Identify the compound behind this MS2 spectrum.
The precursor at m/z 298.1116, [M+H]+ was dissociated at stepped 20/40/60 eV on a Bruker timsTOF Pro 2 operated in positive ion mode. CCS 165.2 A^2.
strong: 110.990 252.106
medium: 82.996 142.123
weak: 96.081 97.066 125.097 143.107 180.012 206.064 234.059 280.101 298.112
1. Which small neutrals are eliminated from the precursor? CH2O2 (formic acid (or H2O + CO)) to 252.106
2. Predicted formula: C14H19NO4S
3. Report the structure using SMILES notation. CCOC1CC(NC(=O)c2ccsc2)(C(=O)O)C1(C)C
4. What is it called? 3-ethoxy-2,2-dimethyl-1-(thiophene-3-amido)cyclobutane-1-carboxylic acid
